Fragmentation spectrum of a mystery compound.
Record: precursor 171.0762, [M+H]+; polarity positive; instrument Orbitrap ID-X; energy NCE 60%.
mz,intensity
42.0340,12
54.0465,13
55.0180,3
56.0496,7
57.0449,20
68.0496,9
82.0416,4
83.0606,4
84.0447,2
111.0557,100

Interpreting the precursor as [M+H]+ gives M = 171.0762 - 1.0073, i.e. 170.0689 Da.
Candidates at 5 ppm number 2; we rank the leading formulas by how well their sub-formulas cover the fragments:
C7H10N2O3 -1.3 ppm, 100%
C5H12F2N2S 0.0 ppm, 30%
Unlike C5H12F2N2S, C7H10N2O3 can explain m/z 111.0557, namely as C5H7N2O+.
Most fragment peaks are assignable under C7H10N2O3, so it is kept (-1.3 ppm, RDBE 4).
Product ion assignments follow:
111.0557 C5H7N2O+, loss of acetic acid (C2H4O2)
68.0496 C4H6N+, loss of C3H5NO3
57.0449 C2H5N2+, loss of C5H6O3
54.0465 C4H6+, loss of C3H5N2O3
42.0340 C2H4N+, loss of C5H7NO3
Assign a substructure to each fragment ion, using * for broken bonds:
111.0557 *CC1C(=O)NN=C1C
57.0449 *NN=C(*)C
Best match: CC1=NNC(=O)C1CCC(=O)O [C7H10N2O3]
